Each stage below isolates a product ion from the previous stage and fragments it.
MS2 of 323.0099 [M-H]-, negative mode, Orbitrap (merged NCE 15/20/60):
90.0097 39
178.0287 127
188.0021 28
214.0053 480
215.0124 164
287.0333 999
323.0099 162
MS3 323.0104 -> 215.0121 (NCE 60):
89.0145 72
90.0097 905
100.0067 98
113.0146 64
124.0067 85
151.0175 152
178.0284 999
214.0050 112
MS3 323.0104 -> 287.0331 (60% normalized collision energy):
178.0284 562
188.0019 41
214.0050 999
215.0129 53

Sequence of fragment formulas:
C13H9Cl2N4O2- -(C3H5ClO2)-> C10H4ClN4-
C13H9Cl2N4O2- -(ClH)-> C13H8ClN4O2-
Proposed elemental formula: C13H10Cl2N4O2
Any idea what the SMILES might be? CCOC(=O)c1nn(-c2ccc(Cl)cc2Cl)c(N)c1C#N
